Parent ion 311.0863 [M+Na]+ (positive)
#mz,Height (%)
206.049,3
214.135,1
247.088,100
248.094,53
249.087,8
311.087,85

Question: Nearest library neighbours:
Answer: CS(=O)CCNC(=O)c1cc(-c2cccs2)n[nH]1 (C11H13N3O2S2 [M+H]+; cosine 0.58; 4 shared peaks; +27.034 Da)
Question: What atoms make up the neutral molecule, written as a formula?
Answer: C12H20N2O2S2
Question: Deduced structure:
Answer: CC(CNC(=O)c1csc(C(C)(C)C)n1)S(C)=O
Question: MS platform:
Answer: Bruker timsTOF Pro 2
Question: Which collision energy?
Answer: 20 eV
Question: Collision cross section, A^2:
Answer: 178.4
